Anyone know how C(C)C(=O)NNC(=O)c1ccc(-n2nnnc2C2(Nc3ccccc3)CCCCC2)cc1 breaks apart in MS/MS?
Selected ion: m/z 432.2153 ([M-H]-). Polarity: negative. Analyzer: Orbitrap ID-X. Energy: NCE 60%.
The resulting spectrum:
117.0448(100) 116.0370(27) 175.0610(25) 197.1069(19) 41.9979(17) 113.0347(16) 160.0502(14) 132.0318(13) 145.0395(11) 174.0533(11) 158.0346(10) 144.0315(10)
